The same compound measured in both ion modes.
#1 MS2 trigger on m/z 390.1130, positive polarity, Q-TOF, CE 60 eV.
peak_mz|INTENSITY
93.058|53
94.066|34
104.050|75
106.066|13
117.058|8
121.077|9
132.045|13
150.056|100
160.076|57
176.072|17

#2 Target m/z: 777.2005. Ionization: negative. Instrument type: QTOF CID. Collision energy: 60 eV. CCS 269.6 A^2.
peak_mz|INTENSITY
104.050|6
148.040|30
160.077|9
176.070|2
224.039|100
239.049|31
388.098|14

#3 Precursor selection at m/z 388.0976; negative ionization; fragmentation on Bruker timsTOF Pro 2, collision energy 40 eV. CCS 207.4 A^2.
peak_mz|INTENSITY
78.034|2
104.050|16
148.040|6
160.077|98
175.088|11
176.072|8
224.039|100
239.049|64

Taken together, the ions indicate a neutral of 389.1057 from 390.1130 as [M+H]+; 389.1039 from 777.2005 as [2M-H]-; 389.1049 from 388.0976 as [M-H]-.
Formula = C18H19N3O5S
Fragments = from the [M-H]- precursor, 239.049 C10H11N2O3S-; 224.039 C10H10NO3S-; 160.077 C10H10NO-; 148.040 C8H6NO2-; 104.050 C7H6N-
Smiles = O=S(=O)(NC(Cc1ccncc1)C(=O)O)c1ccc(N2CCCC2=O)cc1
Name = 2-[4-(2-oxopyrrolidin-1-yl)benzenesulfonamido]-3-(pyridin-4-yl)propanoic acid
